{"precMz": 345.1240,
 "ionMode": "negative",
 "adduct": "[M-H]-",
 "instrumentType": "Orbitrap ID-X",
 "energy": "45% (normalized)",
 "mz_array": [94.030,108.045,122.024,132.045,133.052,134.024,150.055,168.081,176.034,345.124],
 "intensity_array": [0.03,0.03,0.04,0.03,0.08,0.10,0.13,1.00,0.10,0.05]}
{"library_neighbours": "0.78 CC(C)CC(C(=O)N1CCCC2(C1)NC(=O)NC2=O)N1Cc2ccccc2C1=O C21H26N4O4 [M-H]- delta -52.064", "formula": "C21H18N2O3", "precursor_ion": "C21H17N2O3-", "rdbe": "14", "groups": "amide, carbamate, benzene ring", "smiles": "CC(=O)Nc1cccc(OC(=O)N(c2ccccc2)c2ccccc2)c1"}
